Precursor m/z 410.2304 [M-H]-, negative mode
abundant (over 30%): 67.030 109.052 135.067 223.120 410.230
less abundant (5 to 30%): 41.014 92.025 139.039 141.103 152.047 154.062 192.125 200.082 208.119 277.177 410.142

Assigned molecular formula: C21H29N7O2
Exercise: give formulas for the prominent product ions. 277.177 C13H21N6O-, 208.119 C9H14N5O-, 141.103 C7H13N2O-, 135.067 C6H7N4-, 109.052 C4H5N4-, 92.025 C4H2N3-, 67.030 C3H3N2-, 41.014 CHN2-
Interpret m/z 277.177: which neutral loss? C8H7NO
Proposed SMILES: CC(C)NC(=O)CN1CCN(c2ncc(C(=O)NCc3ccccc3)c(N)n2)CC1
Q: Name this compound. 4-AMINO-N-BENZYL-2-(4-{[(PROPAN-2-YL)CARBAMOYL]METHYL}PIPERAZIN-1-YL)PYRIMIDINE-5-CARBOXAMIDE
Instrument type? Orbitrap ID-X, MSn scans merged into one pseudo-MS2
CE: stepped or merged NCE 20/40/45/60
